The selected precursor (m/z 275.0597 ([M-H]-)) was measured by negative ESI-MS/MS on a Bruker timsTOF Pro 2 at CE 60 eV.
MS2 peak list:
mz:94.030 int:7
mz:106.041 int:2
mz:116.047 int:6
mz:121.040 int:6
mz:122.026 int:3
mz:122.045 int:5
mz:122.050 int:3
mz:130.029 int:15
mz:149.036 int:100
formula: C14H13ClN2O2
groups: amide; benzene ring; pyridine; aryl chloride
smiles: Cc1c(Cl)cccc1C(=O)Nc1c[nH]c(=O)c(C)c1
